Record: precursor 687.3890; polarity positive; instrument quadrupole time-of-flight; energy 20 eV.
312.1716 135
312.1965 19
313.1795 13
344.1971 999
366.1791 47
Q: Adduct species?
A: [2M+H]+
Q: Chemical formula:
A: C19H25N3O3
Q: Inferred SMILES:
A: c1cc(C(CC)NC(=O)N2CCCC2c2ccc(COC)o2)ccn1
Q: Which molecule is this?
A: 2-[5-(methoxymethyl)furan-2-yl]-N-[1-(pyridin-4-yl)propyl]pyrrolidine-1-carboxamide
